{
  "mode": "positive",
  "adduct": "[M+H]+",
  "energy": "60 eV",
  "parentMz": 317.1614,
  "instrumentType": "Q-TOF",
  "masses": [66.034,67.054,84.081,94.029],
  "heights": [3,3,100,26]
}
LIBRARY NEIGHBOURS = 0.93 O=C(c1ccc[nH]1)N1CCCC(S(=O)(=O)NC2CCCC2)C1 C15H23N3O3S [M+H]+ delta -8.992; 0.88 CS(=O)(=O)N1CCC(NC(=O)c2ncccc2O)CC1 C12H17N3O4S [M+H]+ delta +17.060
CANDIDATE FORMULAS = C16H20N4O3 (+1.8 ppm), C10H21N8O2P (+5.1 ppm), C15H24O7 (+6.1 ppm), C13H26F2O4S (+6.8 ppm); 36 CHNOPSFCl formulas within 10 ppm
FORMULA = C16H20N4O3
FRAGMENTS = 94.029 C5H4NO+, 84.081 C5H10N+, 66.034 C4H4N+
DIAGNOSTIC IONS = 84.081 = tetrahydropyridinium (piperidine type)
SMILES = CCOC(=O)c1cnn(C2CCCN(C(=O)c3ccc[nH]3)C2)c1
